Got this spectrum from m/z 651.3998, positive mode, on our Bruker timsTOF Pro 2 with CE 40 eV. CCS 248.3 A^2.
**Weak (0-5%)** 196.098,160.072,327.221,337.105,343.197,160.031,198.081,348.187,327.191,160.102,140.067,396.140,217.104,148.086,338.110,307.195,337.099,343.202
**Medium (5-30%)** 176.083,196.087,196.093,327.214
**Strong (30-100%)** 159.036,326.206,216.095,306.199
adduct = [2M+H]+
formula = C17H25F2N3O
name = N-cyclopropyl-5-(difluoromethyl)-N-(4-ethylcyclohexyl)-1-methyl-1H-pyrazole-4-carboxamide
smiles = CCC1CCC(N(C(=O)c2cnn(C)c2C(F)F)C2CC2)CC1
